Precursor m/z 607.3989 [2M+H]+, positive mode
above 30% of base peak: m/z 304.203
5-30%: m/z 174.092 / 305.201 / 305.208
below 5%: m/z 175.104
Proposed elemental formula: C17H25N3O2. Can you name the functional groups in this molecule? amide, alcohol, tertiary amine, pyrrolidine. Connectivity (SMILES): CN(C)C1CN(C(=O)c2cc(C3CC3)[nH]c2C2CC2)CC1O. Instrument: Bruker timsTOF Pro 2. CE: 20 eV.
